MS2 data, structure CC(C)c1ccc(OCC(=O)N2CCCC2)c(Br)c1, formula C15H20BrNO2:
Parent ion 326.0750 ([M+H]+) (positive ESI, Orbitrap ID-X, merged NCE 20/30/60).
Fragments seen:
big peaks [> 30 %]: 85.0519 113.0833 326.0748
mid-size peaks [5–30 %]: 43.0415 70.0649 72.0805 112.0755 284.0282
